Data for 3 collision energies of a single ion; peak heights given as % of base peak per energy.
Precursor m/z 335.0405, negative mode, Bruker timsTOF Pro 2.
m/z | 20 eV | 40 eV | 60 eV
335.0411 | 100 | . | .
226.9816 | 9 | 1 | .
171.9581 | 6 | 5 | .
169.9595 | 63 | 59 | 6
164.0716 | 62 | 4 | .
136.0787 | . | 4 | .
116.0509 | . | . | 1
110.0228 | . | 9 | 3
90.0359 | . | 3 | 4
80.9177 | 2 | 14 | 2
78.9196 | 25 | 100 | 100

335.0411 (C15H16BrN2O2-) is most intense at low collision energy but is overtaken by 78.9196 (Br-) at high collision energy.
In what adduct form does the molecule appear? [M-H]-. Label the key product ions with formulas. 169.9595 C6H5BrN-, 164.0716 C9H10NO2-, 78.9196 Br-. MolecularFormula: C15H17BrN2O2. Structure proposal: O=C(CNC(=O)C1CC=CCC1)Nc1ccccc1Br.
